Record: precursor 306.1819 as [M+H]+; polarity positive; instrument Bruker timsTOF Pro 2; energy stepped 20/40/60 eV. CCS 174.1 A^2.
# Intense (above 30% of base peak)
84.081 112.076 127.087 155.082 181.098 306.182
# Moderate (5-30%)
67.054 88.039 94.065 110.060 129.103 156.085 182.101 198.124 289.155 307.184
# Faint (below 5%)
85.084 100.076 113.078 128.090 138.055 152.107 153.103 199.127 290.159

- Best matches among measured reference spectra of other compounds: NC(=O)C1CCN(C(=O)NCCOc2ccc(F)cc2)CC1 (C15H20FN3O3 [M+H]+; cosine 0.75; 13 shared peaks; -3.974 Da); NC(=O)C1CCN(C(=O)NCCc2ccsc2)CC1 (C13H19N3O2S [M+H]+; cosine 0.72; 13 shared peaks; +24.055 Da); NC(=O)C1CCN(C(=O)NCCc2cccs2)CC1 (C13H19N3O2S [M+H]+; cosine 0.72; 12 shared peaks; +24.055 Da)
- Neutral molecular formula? C16H23N3O3
- Elemental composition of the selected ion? C16H24N3O3+
- Fragmentation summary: 181.098 C9H13N2O2+, 155.082 C7H11N2O2+, 84.081 C5H10N+
- Precursor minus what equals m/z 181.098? C7H11NO
- Propose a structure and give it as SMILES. Cc1cccc(OCCNC(=O)N2CCCC(C(N)=O)C2)c1
